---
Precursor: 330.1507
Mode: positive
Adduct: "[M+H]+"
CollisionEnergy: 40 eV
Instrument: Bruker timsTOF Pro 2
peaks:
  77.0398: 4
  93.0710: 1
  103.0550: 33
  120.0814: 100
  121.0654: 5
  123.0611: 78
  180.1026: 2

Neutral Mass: 329.1427
Formula: C19H20FNO3
Fragments: 123.0611 C8H8F+
Smiles: COC(=O)C(Cc1ccccc1)NC(=O)C(C)c1cccc(F)c1
